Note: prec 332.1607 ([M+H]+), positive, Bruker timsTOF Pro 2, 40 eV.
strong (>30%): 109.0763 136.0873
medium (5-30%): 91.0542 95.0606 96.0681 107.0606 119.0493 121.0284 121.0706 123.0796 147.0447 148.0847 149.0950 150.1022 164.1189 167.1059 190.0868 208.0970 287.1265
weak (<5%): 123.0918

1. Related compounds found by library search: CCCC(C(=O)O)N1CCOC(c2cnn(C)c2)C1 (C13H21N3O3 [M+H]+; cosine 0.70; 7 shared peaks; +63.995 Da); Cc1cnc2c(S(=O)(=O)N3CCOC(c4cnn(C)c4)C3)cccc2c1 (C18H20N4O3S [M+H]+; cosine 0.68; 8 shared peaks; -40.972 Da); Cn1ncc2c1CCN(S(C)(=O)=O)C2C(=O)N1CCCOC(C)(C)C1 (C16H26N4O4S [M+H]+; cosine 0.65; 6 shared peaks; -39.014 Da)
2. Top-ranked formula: C17H21N3O4
3. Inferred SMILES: Cn1cc(C2CN(CCOc3cccc(C(=O)O)c3)CCO2)cn1
4. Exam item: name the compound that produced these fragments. 3-{2-[2-(1-methyl-1H-pyrazol-4-yl)morpholin-4-yl]ethoxy}benzoic acid
